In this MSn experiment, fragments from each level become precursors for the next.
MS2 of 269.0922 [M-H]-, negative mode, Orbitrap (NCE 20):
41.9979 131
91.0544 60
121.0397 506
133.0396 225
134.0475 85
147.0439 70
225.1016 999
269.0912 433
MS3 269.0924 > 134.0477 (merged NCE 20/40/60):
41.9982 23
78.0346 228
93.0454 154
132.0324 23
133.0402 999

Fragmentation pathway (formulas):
C15H13N2O3- -(C8H7O2)-> C7H6N2O-
1. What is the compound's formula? C15H14N2O3
2. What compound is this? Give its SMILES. O=C(NC(Cc1ccccc1)C(=O)O)c1cccnc1
3. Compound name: 3-phenyl-2-[(pyridin-3-yl)formamido]propanoic acid
